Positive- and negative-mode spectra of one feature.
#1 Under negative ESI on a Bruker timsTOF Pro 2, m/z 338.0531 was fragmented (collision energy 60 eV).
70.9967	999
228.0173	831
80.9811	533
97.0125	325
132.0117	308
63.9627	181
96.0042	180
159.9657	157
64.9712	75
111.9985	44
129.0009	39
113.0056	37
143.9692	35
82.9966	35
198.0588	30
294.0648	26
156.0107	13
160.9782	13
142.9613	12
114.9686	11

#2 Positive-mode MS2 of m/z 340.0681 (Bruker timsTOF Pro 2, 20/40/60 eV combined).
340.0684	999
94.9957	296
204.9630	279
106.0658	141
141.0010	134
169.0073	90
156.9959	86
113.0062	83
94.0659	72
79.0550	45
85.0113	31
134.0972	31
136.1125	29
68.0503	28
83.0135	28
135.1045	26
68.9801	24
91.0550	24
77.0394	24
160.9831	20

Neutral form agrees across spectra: 339.0604 from 338.0531 as [M-H]-; 339.0608 from 340.0681 as [M+H]+.
What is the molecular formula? C15H17NO4S2
Assigned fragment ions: from the [M-H]- precursor, 228.0173 C9H10NO2S2-, 132.0117 C4H6NO2S-, 97.0125 C5H5S-, 80.9811 C4HS-, 63.9627 O2S-
What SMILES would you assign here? N1(S(=O)(=O)c2cc(C)c(C(=O)O)s2)CC2C3C=CC(C3)C2C1
